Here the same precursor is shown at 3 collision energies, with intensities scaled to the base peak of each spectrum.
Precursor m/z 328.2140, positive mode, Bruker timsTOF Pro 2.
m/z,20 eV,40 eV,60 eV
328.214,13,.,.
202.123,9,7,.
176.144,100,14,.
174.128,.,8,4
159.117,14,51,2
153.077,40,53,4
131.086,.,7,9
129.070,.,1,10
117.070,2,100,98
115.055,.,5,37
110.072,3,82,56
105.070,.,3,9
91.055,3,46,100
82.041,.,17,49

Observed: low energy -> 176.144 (C12H18N+) base peak; high energy -> 91.055 (C7H7+) base peak.
{"adduct": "[M+H]+", "fragments": "176.144 C12H18N+; 159.117 C12H15+; 153.077 C6H9N4O+; 117.070 C9H9+; 115.055 C9H7+; 110.072 C5H8N3+; 91.055 C7H7+; 82.041 C3H4N3+", "formula": "C18H25N5O", "smiles": "CCn1ncnc1CNC(=O)N1CC(C)(C)CC1c1ccccc1"}
